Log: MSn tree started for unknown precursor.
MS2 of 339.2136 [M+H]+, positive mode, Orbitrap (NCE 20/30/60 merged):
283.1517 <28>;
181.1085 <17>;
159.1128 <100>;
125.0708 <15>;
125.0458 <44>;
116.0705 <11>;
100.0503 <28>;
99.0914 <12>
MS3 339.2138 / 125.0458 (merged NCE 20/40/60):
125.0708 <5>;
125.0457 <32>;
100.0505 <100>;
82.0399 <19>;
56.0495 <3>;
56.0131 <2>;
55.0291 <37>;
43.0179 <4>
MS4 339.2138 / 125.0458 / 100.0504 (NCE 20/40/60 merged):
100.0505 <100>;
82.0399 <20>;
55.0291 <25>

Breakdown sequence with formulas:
C15H27N6O3+, minus C11H22N2O2 gives C4H5N4O+
Question: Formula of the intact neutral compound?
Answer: C15H26N6O3
Question: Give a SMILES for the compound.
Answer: COCC(=O)N1CCN(C(=O)NCc2ncnn2C(C)(C)C)CC1
